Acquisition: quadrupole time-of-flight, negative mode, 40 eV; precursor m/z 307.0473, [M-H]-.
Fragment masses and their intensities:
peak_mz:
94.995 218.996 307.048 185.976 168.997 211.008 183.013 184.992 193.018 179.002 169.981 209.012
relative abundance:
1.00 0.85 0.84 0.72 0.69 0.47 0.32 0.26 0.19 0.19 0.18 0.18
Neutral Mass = 308.0539
Precursor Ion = C12H11ClF3N2O2-
Fragments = 211.008 C9H5ClFN2O-; 183.013 C8H5ClFN2-; 168.997 C7H3ClFN2-
Formula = C12H12ClF3N2O2
Rdbe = 6
Smiles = O=C(Nc1ccc(Cl)c(F)c1N1CCOCC1)C(F)F
Name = N-[4-chloro-3-fluoro-2-(morpholin-4-yl)phenyl]-2,2-difluoroacetamide
